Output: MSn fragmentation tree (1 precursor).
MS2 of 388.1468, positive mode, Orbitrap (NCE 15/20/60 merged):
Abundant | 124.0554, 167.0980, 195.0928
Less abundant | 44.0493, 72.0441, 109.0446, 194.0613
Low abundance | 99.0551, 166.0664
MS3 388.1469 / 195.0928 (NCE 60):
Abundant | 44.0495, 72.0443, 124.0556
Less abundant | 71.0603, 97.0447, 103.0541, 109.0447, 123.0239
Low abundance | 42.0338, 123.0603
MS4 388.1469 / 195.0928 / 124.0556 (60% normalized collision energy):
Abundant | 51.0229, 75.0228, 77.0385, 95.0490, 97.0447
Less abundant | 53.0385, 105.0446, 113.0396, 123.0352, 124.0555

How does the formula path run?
C20H20F2N3O3+, minus C10H8FNO2 gives C10H12FN2O+, minus C3H5NO gives C7H7FN+
Precursor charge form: [M+H]+
Formula: C20H19F2N3O3
Can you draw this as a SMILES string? O=C(Cc1cccc(F)c1)NCC(=O)N1CCNC(=O)C1c1ccccc1F
